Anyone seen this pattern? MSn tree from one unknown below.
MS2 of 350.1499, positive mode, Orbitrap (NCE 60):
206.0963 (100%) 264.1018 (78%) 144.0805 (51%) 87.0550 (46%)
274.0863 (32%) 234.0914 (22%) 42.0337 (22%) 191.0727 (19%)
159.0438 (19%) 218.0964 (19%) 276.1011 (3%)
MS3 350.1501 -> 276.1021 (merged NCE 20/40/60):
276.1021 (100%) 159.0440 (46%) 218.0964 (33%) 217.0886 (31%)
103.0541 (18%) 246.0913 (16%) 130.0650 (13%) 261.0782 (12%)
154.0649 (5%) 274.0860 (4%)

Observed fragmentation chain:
C20H20N3O3+ -(C2H6N2O)-> C18H14NO2+
Adduct	[M+H]+
Formula	C20H19N3O3
Smiles	CNC(=O)C1Cc2c([nH]c3ccccc23)C(c2ccc3c(c2)OCO3)N1
